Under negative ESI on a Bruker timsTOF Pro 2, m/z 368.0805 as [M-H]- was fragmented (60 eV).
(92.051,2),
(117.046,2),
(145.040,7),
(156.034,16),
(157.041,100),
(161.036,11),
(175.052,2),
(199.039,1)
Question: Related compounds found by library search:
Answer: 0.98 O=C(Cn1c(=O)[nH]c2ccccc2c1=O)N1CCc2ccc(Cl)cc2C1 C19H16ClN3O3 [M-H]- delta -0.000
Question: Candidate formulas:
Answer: C19H16ClN3O3 (-0.7 ppm), C14H25Cl2N3S2 (+2.9 ppm), C17H17F2NO4S (+8.5 ppm), C13H22ClFN3O2PS (+9.4 ppm); 123 CHNOPSFCl formulas within 10 ppm
Question: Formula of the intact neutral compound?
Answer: C19H16ClN3O3
Question: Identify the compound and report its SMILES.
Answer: O=C(Cn1c(=O)[nH]c2ccccc2c1=O)N1CCc2c(Cl)cccc2C1
